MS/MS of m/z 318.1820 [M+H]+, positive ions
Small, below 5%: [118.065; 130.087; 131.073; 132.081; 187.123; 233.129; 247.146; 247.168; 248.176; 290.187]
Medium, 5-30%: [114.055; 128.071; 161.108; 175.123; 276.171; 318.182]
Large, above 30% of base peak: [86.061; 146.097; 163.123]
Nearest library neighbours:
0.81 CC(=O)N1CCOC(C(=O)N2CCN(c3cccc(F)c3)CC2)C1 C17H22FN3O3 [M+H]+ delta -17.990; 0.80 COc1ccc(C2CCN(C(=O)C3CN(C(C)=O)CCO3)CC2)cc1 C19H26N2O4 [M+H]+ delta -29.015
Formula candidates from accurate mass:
C17H23N3O3 (+2.5 ppm), C14H27ClF3NO (+4.4 ppm), C12H23F4N3O2 (+6.6 ppm); 22 CHNOPSFCl formulas within 10 ppm
Formula:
C17H23N3O3
Formula, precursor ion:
C17H24N3O3+
Label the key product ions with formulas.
276.171 C15H22N3O2+; 163.123 C10H15N2+; 161.108 C10H13N2+; 146.097 C10H12N+; 86.061 C4H8NO+
Neutral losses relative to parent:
C2H2O (ketene) to 276.171
Annotation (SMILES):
CC(=O)N1CCOC(C(=O)N2CCC(c3ccccn3)CC2)C1
Instrument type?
Bruker timsTOF Pro 2
Energy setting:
40 eV
Collision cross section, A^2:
168.4
